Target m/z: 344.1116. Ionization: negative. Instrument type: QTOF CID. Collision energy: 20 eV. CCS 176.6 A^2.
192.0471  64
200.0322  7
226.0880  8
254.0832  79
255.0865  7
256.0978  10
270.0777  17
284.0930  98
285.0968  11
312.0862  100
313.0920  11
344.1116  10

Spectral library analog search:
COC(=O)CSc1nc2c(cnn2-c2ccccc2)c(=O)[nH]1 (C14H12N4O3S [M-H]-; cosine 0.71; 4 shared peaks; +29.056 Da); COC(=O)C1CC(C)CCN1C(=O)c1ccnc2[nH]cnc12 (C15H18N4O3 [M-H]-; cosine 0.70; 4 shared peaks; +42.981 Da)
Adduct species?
[M-H]-
What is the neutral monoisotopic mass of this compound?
345.1188
Predicted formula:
C16H18F3NO4
Give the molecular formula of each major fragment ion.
312.0862 C15H13F3NO3-; 284.0930 C16H14NO4-; 192.0471 C10H7FNO2-
Identify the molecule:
methyl 2-[(oxan-4-yl)formamido]-2-[2-(trifluoromethyl)phenyl]acetate
Q: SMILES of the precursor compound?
COC(=O)C(NC(=O)C1CCOCC1)c1ccccc1C(F)(F)F
